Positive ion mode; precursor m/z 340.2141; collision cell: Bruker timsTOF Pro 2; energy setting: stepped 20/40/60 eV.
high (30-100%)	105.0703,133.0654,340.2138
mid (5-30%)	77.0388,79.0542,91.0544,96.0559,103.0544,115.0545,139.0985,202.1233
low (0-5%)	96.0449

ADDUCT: [M+H]+
FORMULA: C19H25N5O
SMILES: CCc1ccccc1C(=O)N1CCC(N(C)Cc2nccc(N)n2)C1
